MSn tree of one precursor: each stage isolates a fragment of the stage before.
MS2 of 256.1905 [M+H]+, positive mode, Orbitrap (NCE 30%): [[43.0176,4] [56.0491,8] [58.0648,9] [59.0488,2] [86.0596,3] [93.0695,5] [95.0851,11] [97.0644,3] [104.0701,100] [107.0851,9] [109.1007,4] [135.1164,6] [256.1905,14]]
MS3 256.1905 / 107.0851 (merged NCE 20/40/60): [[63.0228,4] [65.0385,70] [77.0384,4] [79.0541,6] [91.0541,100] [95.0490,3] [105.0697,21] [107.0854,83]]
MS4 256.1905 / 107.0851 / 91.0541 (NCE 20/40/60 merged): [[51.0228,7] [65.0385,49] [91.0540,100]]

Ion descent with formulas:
C14H26NO3+, minus C6H15NO3 gives C8H11+, minus CH4 gives C7H7+
formula: C14H25NO3
smiles: C=C(C)C1CCC(C)(O)C([N+]2([O-])CCOCC2)C1
